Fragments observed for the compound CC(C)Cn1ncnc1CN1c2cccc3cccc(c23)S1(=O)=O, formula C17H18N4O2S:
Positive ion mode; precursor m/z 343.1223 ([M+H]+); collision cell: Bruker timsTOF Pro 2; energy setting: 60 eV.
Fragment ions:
70.0396	4	C2H4N3+
82.0398	8	C3H4N3+
83.0476	21
84.0555	55	C3H6N3+
97.0635	7
115.0545	18
127.0546	100	C10H7+
140.0509	9	C10H6N+
142.0649	7	C10H8N+
152.0494	8	C11H6N+
154.0654	39	C11H8N+
167.0678	11
168.0700	6
169.0762	7
172.0223	11	C10H6NS+
173.0293	22	C10H7NS+
179.0605	13
196.0867	9
218.0269	7	C11H8NO2S+
221.0816	3	C13H9N4+
Collision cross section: 177.2
